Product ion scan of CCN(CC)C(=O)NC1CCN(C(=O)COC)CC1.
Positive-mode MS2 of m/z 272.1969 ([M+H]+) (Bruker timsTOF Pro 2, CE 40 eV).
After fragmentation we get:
155.1176|0.05
141.1021|0.02
139.0867|0.20
127.0869|0.07
125.0734|0.02
100.0759|0.67
96.0803|0.05
84.0809|0.06
74.0964|0.31
72.0444|1.00
